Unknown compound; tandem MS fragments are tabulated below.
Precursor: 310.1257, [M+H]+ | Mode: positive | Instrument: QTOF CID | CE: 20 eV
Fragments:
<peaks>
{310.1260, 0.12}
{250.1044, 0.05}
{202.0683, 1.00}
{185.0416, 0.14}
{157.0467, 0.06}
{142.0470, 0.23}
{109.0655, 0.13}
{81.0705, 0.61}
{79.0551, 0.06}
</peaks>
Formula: C16H17F2NO3
Report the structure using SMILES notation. c1(F)ccc(F)cc1C(NC(=O)C1CC=CCC1)C(=O)OC
